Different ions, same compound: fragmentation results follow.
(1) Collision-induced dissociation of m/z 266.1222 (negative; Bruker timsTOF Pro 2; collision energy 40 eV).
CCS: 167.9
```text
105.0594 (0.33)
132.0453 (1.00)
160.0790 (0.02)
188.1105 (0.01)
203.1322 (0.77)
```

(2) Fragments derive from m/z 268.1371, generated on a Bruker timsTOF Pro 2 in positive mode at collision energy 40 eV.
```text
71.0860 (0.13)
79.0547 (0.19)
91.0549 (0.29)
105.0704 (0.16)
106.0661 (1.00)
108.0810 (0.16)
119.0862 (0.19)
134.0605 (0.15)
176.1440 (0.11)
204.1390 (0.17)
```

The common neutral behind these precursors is 267.1295 from 266.1222 as [M-H]-, 267.1298 from 268.1371 as [M+H]+.
Empirical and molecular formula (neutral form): C14H21NO2S. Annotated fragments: from the [M+H]+ precursor, 204.1390 C13H18NO+, 108.0810 C7H10N+, 106.0661 C7H8N+, 91.0549 C7H7+, 79.0547 C6H7+. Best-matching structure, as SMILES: CCC(CC)C(=O)Nc1cccc(CS(C)=O)c1. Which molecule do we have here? 2-ethyl-N-[3-(methanesulfinylmethyl)phenyl]butanamide.
